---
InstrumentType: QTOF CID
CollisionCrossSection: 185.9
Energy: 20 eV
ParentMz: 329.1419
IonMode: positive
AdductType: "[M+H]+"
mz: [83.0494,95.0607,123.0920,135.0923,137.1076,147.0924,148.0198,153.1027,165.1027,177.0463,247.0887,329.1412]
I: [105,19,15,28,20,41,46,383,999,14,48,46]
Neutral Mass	328.1336
Precursor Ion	C17H18FN4O2+
Formula	C17H17FN4O2
Rdbe	11
Smiles	Cn1cc(C2OCCC2CNC(=O)c2ccc(F)c(C#N)c2)cn1
